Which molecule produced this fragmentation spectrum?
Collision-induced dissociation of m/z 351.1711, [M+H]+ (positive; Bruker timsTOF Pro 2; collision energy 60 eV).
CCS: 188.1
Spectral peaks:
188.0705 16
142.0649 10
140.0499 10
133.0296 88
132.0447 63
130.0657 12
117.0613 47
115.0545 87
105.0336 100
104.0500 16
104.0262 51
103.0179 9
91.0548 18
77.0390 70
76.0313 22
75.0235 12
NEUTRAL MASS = 350.1630
PRECURSOR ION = C21H23N2O3+
FRAGMENTS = 133.0296 C8H5O2+; 132.0447 C8H6NO+; 115.0545 C9H7+; 105.0336 C7H5O+; 104.0262 C7H4O+; 91.0548 C7H7+; 77.0390 C6H5+; 76.0313 C6H4+
DIAGNOSTIC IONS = 105.0336 = benzoyl, 91.0548 = benzyl/tropylium, 77.0390 = phenyl
FORMULA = C21H22N2O3
RDBE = 12
GROUPS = amide, methoxy, benzene ring
SMILES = COc1cccc2c1CN(C(=O)c1cccc(C(=O)NC3CC3)c1)CC2
